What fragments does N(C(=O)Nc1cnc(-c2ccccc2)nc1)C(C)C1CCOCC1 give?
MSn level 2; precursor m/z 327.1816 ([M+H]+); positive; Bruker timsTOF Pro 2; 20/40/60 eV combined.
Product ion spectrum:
ABUNDANT: 172.0875 [C10H10N3+]; 198.0669 [C11H8N3O+]; 327.1821 [C18H23N4O2+] | LESS ABUNDANT: 104.0497; 145.0765 | LOW ABUNDANCE: 93.0084; 113.0963 [C7H13O+]; 116.0498; 120.0195 [C5H2N3O+]; 130.1232 [C7H16NO+]; 143.0607; 170.0714 [C10H8N3+]; 171.0559; 215.0935 [C11H11N4O+]; 224.1396
Ion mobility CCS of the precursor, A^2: 189.0
